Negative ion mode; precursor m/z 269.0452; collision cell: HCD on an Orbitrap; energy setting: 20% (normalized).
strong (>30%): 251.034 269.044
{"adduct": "[M-H]-", "formula": "C15H10O5", "fragments": "251.034 C15H7O4-", "class": "Anthracenes / Anthraquinones", "np_class": "Polyketides > Polycyclic aromatic polyketides > Anthraquinones and anthrones", "name": "Lucidin", "smiles": "O=C1c2ccccc2C(=O)c2c1cc(O)c(CO)c2O", "main_family": "Rubiaceae"}
